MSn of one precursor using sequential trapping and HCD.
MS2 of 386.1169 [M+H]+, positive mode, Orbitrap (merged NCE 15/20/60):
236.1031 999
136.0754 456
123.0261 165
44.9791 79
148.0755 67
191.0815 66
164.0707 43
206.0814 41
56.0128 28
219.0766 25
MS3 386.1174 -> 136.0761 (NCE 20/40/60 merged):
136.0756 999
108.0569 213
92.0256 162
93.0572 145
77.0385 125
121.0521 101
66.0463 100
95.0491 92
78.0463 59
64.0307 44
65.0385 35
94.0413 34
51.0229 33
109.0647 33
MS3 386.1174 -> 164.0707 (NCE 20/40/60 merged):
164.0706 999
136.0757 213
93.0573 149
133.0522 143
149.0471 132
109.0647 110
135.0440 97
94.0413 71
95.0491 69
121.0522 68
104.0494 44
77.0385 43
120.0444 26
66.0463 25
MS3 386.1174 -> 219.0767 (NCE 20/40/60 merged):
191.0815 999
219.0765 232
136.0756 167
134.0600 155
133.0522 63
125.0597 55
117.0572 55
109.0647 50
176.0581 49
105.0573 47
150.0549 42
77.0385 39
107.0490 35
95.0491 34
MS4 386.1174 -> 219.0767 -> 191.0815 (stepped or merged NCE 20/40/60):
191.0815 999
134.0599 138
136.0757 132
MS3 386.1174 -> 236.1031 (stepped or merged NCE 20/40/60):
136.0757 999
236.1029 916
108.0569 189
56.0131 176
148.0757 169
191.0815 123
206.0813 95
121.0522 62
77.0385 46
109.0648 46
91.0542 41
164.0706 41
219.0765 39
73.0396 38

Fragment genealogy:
C19H20N3O4S+ -(C11H10N2O3S)-> C8H10NO+
C19H20N3O4S+ -(C10H10N2O2S)-> C9H10NO2+
C19H20N3O4S+ -(C8H9NOS)-> C11H11N2O3+ -(CO)-> C10H11N2O2+
C19H20N3O4S+ -(C8H6OS)-> C11H14N3O3+
What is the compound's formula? C19H19N3O4S. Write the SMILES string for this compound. COc1cccc(N2CC(=O)N(NC(=O)CSc3ccccc3)CC2=O)c1.
